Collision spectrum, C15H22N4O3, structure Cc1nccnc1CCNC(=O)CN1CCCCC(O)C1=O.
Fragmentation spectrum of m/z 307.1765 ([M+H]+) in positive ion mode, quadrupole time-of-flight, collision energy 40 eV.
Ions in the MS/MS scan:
>30%: [114.092 [C6H12NO+], 142.087 [C7H12NO2+]]
5-30%: [70.066 [C4H8N+], 85.066 [C5H9O+], 121.077 [C7H9N2+], 170.082 [C8H12NO3+]]
<5%: [96.081 [C6H10N+]]
Collision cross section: 166.4
